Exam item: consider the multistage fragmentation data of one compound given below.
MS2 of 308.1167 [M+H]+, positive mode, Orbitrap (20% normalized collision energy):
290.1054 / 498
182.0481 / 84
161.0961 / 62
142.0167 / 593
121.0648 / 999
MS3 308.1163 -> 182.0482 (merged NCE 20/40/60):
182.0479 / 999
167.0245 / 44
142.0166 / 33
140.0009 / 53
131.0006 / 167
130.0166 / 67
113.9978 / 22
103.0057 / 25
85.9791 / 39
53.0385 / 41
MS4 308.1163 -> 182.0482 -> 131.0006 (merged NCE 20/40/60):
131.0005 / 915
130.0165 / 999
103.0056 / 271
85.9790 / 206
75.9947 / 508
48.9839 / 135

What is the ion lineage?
C15H19ClN3O2+ -(C7H10O2)-> C8H9ClN3+
1. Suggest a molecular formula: C15H18ClN3O2
2. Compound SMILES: CC(O)(CNc1ncc(Cl)cn1)Cc1ccc(OC)cc1
